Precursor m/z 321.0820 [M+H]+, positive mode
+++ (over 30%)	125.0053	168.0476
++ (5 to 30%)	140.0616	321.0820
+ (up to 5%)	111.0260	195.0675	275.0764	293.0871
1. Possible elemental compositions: C22H9FN2 (-0.8 ppm), C14H19ClFO3P (+0.9 ppm), C14H13FN4O2S (+1.2 ppm), C11H14F2N4O3S (-2.3 ppm), C9H17FO11 (-2.4 ppm); 34 CHNOPSFCl formulas within 5 ppm
2. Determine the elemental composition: C14H13FN4O2S
3. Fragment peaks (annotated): 168.0476 C8H10NOS+; 140.0616 C6H7FN3+; 125.0053 C6H5OS+
4. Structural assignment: Cc1csc(C(=O)N2CCN(c3ncc(F)cn3)C(=O)C2)c1
5. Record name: 1-(5-fluoropyrimidin-2-yl)-4-(4-methylthiophene-2-carbonyl)piperazin-2-one
6. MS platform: Orbitrap ID-X
7. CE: NCE 30
